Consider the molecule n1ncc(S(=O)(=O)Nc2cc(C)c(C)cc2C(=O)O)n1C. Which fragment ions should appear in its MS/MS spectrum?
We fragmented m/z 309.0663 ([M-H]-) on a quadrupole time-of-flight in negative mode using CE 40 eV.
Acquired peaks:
strong (>30%): 120.082
medium (5-30%): 119.074 164.072
weak (<5%): 171.093 163.064 221.039 158.085 118.066 149.030
Collision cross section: 164.5
